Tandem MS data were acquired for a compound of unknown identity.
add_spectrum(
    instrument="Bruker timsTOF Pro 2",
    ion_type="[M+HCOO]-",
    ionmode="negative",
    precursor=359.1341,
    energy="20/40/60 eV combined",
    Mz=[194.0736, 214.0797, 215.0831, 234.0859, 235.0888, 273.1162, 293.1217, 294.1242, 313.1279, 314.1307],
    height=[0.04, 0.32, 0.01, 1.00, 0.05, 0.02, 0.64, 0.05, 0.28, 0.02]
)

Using [M+HCOO]-, the arithmetic 359.1341 - 44.9982 gives 314.1359 Da for M.
43 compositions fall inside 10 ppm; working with C14H17F3N4O (+1.4 ppm; RDBE 7).
Going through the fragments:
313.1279 C14H16F3N4O-, loss of formic acid from the adduct (CH2O2)
293.1217 C14H15F2N4O-, loss of CH3FO2
234.0859 C9H11F3N3O-, loss of C6H7NO2
214.0797 C9H10F2N3O-, loss of C6H8FNO2
194.0736 C9H9FN3O-, loss of C6H9F2NO2
With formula C14H17F3N4O, the structure that explains the spectrum is n1c(C)c(CC(=O)NCc2ccc[nH]2)c(C)n1CC(F)(F)F.
